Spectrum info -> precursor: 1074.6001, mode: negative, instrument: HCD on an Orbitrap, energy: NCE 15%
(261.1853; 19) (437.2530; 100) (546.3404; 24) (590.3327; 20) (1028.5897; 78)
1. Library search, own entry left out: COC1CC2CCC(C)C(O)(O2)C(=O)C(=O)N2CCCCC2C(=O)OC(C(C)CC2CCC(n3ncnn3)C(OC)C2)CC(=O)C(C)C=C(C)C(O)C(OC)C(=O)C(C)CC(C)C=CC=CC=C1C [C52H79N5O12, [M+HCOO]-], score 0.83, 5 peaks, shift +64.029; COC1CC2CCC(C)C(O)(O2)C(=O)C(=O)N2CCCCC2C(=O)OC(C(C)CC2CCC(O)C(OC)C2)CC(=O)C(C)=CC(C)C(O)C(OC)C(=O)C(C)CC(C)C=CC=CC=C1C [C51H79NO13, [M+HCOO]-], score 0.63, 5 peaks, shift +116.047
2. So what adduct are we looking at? [M+HCOO]-
3. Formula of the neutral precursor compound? C56H87NO16
4. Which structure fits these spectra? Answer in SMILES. COC1CC2CCC(C)C(O)(O2)C(=O)C(=O)N2CCCCC2C(=O)OC(C(C)CC2CCC(OC(=O)C(C)(CO)CO)C(OC)C2)CC(=O)C(C)C=C(C)C(O)C(OC)C(=O)C(C)CC(C)C=CC=CC=C1C
5. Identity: Temsirolimus
